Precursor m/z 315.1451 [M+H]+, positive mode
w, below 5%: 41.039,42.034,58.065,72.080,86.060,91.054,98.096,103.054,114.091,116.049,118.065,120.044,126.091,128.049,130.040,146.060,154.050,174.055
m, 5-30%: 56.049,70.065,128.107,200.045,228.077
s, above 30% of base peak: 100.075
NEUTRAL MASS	314.1379
CANDIDATE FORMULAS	C16H18N4O3 (-0.2 ppm), C12H23FO8 (+0.4 ppm), C13H22ClF3N2O (+1.7 ppm), C11H21F3N4OS (-3.2 ppm), C15H22O7 (+4.0 ppm); 21 CHNOPSFCl formulas within 5 ppm
FORMULA	C16H18N4O3
FRAGMENTS	228.077 C12H10N3O2+; 200.045 C10H6N3O2+; 128.107 C7H14NO+; 100.075 C5H10NO+; 86.060 C4H8NO+; 72.080 C4H10N+; 70.065 C4H8N+; 56.049 C3H6N+
NEUTRAL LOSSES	C4H9NO (morpholine) to 228.077
GROUPS	tertiary amine, benzene ring, morpholine
NAME	1-[3-(4-morpholinyl)propyl]chromeno[3,4-d][1,2,3]triazol-4(1H)-one
SMILES	O=c1oc2ccccc2c2c1nnn2CCCN1CCOCC1
INSTRUMENT	Orbitrap ID-X
COLLISION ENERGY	NCE 60%
